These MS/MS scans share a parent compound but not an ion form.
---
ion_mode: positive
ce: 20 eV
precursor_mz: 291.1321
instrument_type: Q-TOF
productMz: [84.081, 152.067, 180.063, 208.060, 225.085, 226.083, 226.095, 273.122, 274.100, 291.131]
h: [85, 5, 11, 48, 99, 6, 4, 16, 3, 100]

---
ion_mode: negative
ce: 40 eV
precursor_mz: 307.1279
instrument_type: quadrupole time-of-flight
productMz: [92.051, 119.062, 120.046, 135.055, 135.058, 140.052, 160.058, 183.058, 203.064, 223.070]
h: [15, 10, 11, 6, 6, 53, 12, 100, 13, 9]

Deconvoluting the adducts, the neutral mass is 308.1354 from 291.1321 as [M+H-H2O]+, 308.1352 from 307.1279 as [M-H]-.
FORMULA: C13H19F3N2O3
FRAGMENTS: from the [M+H-H2O]+ precursor, 273.122 C13H16F3N2O+; 225.085 C8H12F3N2O2+; 180.063 C7H9F3NO+; 152.067 C6H9F3N+; 84.081 C5H10N+
SMILES: FC(F)(F)CN1CCCC(C(=O)NC2CC(C)(O)C2)C1=O
